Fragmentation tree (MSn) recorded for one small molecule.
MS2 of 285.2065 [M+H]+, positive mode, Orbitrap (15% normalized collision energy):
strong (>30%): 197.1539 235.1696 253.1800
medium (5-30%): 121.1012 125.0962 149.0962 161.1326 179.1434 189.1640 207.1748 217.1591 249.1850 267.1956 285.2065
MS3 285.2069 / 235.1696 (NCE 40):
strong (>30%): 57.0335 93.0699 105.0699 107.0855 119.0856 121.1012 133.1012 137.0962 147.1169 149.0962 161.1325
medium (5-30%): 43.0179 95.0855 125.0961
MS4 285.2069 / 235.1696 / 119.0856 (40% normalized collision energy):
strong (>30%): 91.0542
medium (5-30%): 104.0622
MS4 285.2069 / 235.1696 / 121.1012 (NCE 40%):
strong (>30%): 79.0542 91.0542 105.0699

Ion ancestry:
C16H29O4+, minus CH6O2 gives C15H23O2+, minus C6H12O2 gives C9H11+
C16H29O4+, minus CH6O2 gives C15H23O2+, minus C6H10O2 gives C9H13+
{"formula": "C16H28O4", "smiles": "CCCCCCC1OC23OC1CCC2CCC(O)C3O"}
